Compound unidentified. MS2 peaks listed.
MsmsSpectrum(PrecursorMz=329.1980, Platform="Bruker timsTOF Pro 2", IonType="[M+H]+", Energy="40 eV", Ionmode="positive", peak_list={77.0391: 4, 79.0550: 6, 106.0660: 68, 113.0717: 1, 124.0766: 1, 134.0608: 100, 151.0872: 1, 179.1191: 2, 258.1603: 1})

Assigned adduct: [M+H]+. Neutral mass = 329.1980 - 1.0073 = 328.1907 Da.
Accurate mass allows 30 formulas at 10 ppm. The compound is C18H24N4O2 (+2.4 ppm, 9 rings plus double bonds).
What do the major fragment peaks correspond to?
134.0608 C8H8NO+, loss of C10H17N3O
106.0660 C7H8N+, loss of C11H17N3O2
79.0550 C6H7+, loss of C12H18N4O2
77.0391 C6H5+, loss of C12H20N4O2
Fragment-to-structure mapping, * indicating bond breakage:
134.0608 *C(=O)c1ccc(C)nc1C
106.0660 *c1ccc(C)nc1C
79.0550 *CC1CCC(*)C1
Match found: C18H24N4O2 / CCc1nnc(CC2CCC(NC(=O)c3ccc(C)nc3C)C2)o1
Note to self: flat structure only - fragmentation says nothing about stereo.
